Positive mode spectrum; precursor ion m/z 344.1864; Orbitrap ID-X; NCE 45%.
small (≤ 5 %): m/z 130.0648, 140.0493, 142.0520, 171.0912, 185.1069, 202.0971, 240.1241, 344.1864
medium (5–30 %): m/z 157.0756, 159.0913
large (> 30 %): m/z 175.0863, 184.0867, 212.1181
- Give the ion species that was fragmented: [M+H]+
- Candidate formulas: C21H21N5 (-1.7 ppm), C11H30N5O3PS (-4.6 ppm), C15H26ClN5O2 (+4.7 ppm); 19 CHNOPSFCl formulas within 5 ppm
- Determine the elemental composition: C21H21N5
- Major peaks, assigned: 212.1181 C13H14N3+; 184.0867 C11H10N3+; 159.0913 C10H11N2+; 157.0756 C10H9N2+; 130.0648 C9H8N+
- Can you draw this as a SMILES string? Cc1nc2ccccc2n1C1CN(c2nc3c(cc2C#N)CCCC3)C1
